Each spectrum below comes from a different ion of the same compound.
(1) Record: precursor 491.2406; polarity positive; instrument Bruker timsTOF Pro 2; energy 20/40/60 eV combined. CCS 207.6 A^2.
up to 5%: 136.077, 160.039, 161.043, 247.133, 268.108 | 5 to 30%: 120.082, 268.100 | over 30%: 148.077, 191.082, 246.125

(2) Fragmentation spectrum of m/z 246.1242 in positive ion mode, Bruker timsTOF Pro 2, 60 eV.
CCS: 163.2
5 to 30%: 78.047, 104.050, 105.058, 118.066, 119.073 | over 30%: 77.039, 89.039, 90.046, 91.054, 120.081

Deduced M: 245.1167 from 491.2406 as [2M+H]+; 245.1169 from 246.1242 as [M+H]+.
formula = C13H15N3O2
fragments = from the [2M+H]+ precursor, 246.125 C13H16N3O2+, 191.082 C10H11N2O2+, 148.077 C9H10NO+, 136.077 C8H10NO+, 120.082 C8H10N+
smiles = C#CCNC(=O)NCc1ccc(C(=O)NC)cc1
name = N-methyl-4-({[(prop-2-yn-1-yl)carbamoyl]amino}methyl)benzamide
